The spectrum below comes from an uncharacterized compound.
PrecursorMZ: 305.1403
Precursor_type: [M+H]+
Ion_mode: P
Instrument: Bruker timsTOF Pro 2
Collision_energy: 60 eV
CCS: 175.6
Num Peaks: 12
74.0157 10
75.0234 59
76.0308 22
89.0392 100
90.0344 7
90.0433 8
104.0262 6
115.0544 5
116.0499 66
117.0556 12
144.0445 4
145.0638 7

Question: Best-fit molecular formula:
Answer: C18H16N4O
Question: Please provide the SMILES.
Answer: Cc1cccc2c1CCN2C(=O)c1cccc(-n2ccnn2)c1
